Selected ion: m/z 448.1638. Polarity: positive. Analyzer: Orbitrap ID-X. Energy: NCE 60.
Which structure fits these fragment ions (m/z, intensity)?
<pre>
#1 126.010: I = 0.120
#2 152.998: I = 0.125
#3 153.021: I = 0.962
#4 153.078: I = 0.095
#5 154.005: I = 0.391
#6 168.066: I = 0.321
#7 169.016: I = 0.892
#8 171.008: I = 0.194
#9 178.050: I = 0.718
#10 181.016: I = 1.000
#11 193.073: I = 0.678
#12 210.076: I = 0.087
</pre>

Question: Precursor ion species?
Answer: [M+H]+
Question: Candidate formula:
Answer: C22H26ClN3O5
Question: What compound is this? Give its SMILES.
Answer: COc1cc(NC(=O)Cn2c3ccc(Cl)cc3c(=O)n2C(C)(C)C)cc(OC)c1OC
